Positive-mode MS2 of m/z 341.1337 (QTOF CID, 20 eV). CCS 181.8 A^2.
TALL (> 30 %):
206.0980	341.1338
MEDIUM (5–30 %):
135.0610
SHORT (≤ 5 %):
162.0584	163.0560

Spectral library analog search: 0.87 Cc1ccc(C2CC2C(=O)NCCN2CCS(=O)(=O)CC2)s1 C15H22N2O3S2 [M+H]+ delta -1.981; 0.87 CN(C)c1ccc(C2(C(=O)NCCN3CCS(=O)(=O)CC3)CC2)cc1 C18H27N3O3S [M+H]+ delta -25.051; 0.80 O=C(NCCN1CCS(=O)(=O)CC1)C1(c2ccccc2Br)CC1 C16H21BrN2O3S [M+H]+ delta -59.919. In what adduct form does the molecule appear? [M+H]+. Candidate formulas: C16H21FN2O3S (+2.2 ppm), C14H26FO4PS (-2.7 ppm), C14H25ClO7 (-7.2 ppm), C10H22Cl2N8O (-8.6 ppm); 70 CHNOPSFCl formulas within 10 ppm. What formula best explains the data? C16H21FN2O3S. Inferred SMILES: O=C(NCCN1CCS(=O)(=O)CC1)C1(c2ccccc2F)CC1.
